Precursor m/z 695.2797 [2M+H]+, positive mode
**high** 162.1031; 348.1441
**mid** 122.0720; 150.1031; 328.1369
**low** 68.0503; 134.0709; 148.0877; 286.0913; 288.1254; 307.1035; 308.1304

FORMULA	C17H16F3N5
PRECURSOR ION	C34H33F6N10+
FRAGMENTS	348.1441 C17H17F3N5+, 328.1369 C17H16F2N5+, 162.1031 C9H12N3+
SMILES	n1(C2CC2)c(CNc2cc(C#N)ccc2C(F)(F)F)nnc1C1CC1
INSTRUMENT	Bruker timsTOF Pro 2
COLLISION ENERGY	60 eV
CCS	239.5
